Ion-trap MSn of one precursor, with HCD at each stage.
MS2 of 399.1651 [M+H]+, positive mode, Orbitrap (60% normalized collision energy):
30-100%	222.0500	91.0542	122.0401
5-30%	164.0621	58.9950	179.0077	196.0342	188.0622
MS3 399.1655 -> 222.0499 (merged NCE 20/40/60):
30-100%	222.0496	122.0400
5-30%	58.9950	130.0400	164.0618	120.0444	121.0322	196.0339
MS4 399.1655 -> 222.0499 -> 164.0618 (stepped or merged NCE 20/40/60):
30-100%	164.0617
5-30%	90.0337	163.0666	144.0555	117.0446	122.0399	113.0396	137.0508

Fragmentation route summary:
C21H24FN4OS+ -(C11H15NO)-> C10H9FN3S+ -(C2H2S)-> C8H7FN3+
Formula	C21H23FN4OS
Smiles	CC(CCc1ccccc1)NC(=O)C(C)Sc1n[nH]c(-c2ccccc2F)n1
